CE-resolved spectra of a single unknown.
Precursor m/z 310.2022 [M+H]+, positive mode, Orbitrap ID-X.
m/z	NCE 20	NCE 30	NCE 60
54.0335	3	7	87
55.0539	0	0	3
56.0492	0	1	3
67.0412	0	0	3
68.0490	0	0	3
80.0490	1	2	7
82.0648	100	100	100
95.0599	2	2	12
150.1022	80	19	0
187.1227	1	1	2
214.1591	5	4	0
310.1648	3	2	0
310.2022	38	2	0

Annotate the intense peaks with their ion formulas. 150.1022 C8H12N3+; 95.0599 C5H7N2+; 82.0648 C5H8N+; 54.0335 C3H4N+
What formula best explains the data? C18H23N5
Structure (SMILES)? CC(C)c1nc2ccccc2n1C1CN(CCn2cccn2)C1
